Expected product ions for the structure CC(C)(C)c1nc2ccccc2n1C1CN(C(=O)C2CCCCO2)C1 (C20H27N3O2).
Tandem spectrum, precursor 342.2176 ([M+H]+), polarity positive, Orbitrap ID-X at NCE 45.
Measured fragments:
strong (above 30% of base peak) | 56.0492 [C3H6N+] 85.0644 [C5H9O+]
medium (5-30%) | 97.0644 [C6H9O+] 342.2177 [C20H28N3O2+]
weak (below 5%) | 57.0696 [C4H9+] 67.0539 [C5H7+] 164.0816 201.1383 [C13H17N2+]
